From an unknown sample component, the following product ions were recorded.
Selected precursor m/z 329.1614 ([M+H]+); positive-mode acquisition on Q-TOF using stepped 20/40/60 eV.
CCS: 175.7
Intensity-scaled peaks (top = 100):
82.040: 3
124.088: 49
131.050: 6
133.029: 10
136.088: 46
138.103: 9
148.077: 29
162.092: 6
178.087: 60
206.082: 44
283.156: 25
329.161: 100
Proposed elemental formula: C17H20N4O3. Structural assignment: O=C(O)C1c2ccccc2OCCN1Cc1nnc2n1CCCC2.
